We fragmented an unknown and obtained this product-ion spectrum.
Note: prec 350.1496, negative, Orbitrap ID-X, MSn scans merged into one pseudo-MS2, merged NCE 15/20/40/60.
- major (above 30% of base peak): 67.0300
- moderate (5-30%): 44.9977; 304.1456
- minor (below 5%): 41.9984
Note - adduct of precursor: [M+HCOO]-
Candidate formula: C19H19N3O
Compound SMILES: O=C(NCCCn1ccnc1)c1ccc(-c2ccccc2)cc1
